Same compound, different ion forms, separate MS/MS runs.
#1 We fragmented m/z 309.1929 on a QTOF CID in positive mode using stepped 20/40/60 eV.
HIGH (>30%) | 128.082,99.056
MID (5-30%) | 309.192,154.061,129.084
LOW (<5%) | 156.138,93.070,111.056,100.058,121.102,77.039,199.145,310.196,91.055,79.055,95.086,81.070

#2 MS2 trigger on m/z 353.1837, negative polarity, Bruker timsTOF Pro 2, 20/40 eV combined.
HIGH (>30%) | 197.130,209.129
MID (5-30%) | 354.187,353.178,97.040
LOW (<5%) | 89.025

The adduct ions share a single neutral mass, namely 308.1856 from 309.1929 as [M+H]+; 308.1855 from 353.1837 as [M+HCOO]-.
Candidate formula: C15H24N4O3. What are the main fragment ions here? from the [M+H]+ precursor, 156.138 C9H18NO+, 154.061 C6H8N3O2+, 128.082 C5H10N3O+, 99.056 C4H7N2O+, 93.070 C7H9+. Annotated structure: CC1(C)CC2(CO1)CC(NC(=O)NCCc1nc(C)no1)C2.
